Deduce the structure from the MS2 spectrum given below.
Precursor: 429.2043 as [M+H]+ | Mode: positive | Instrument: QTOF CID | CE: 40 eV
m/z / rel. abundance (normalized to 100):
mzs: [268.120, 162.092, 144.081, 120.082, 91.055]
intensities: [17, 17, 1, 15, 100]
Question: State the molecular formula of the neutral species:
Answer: C24H24N6O2
Question: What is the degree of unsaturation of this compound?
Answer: 16
Question: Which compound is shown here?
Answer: N-benzyl-N-[1-(3-acetamidophenyl)ethyl]-7-methyl-[1,2,4]triazolo[1,5-a]pyrimidine-2-carboxamide
Question: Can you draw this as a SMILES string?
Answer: CC(=O)Nc1cccc(C(C)N(Cc2ccccc2)C(=O)c2nc3nccc(C)n3n2)c1
